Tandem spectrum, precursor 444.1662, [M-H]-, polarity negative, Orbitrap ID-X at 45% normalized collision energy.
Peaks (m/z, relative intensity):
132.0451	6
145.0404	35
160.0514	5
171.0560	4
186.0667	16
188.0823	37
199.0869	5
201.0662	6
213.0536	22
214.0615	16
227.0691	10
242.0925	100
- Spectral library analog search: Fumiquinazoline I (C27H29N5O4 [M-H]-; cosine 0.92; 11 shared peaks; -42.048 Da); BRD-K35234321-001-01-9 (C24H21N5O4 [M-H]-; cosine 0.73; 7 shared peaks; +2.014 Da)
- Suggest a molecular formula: C24H23N5O4
- PRECURSOR_FORMULA: C24H22N5O4-
- Which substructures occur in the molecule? lactam; alcohol; secondary amine; benzene ring; pyrimidine
- What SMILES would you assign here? CC1NC2N(C1=O)c1ccccc1C2(O)CC1C(=O)NC(C)c2nc3ccccc3c(=O)n21
- Name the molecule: Fumiquinazoline a
